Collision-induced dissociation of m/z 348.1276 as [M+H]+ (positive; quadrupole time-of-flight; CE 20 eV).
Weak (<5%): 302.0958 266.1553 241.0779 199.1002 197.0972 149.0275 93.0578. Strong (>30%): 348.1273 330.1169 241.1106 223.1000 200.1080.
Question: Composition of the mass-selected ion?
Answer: C18H22NO4S+
Question: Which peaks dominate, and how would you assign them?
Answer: 330.1169 C18H20NO3S+, 241.1106 C15H15NO2+, 200.1080 C13H14NO+
Question: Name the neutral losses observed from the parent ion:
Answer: H2O (water) to 330.1169
Question: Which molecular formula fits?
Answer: C18H21NO4S
Question: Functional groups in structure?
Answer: amide; benzene ring
Question: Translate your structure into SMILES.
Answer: CCCS(=O)(=O)CC(=O)Nc1ccc(Oc2cccc(C)c2)cc1
